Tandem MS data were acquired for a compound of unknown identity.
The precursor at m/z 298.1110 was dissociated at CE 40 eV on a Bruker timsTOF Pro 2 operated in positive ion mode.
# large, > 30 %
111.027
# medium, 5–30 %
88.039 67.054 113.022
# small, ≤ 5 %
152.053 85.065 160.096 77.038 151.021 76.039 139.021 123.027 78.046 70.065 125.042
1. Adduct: [M+H]+
2. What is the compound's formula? C14H19NO4S
3. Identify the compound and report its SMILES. Cc1ccc(CC(=O)N(CC(=O)O)C2CCOCC2)s1
